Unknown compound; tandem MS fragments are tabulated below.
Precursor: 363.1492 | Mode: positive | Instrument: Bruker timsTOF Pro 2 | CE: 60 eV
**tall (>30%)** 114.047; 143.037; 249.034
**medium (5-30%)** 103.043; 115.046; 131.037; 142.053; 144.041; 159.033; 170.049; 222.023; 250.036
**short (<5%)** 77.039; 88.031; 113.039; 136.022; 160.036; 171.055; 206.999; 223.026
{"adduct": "[M+H]+", "formula": "C17H22N4O3S", "smiles": "CNC1CCCN(C(=O)c2cnn(-c3ccccc3S(C)(=O)=O)c2)C1"}
